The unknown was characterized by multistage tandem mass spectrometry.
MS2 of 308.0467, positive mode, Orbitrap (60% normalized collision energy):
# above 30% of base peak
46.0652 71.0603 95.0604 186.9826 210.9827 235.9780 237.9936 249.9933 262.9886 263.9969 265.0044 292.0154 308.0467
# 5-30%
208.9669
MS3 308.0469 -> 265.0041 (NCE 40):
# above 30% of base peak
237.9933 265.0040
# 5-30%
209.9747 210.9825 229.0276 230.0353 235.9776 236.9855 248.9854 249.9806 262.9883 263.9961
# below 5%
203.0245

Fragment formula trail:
C13H12Cl2N5+ -(C2H5N)-> C11H7Cl2N4+
What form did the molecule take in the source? [M+H]+. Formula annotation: C13H11Cl2N5. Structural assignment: c1nc(N(C)C)c2cnn(-c3ccc(Cl)c(Cl)c3)c2n1.
